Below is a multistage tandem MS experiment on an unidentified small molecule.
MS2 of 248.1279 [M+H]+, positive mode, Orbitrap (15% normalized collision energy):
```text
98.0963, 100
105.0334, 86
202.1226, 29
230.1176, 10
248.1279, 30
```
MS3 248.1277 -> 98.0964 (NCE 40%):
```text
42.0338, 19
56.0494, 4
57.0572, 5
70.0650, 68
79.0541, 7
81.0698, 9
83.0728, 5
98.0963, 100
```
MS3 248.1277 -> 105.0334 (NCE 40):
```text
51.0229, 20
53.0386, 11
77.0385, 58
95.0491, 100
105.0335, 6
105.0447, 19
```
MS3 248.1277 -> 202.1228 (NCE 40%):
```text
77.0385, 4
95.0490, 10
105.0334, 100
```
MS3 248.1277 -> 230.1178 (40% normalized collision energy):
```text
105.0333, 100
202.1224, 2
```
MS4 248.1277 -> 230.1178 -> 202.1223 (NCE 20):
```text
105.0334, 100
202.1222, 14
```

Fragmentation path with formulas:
C14H18NO3+ -(C8H6O3)-> C6H12N+
C14H18NO3+ -(C7H13NO2)-> C7H5O+
C14H18NO3+ -(CH2O2)-> C13H16NO+
C14H18NO3+ -(H2O)-> C14H16NO2+ -(CO)-> C13H16NO+
Which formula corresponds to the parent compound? C14H17NO3
In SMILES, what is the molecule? c1ccc(C(=O)N2CCCCC2(C)C(=O)O)cc1
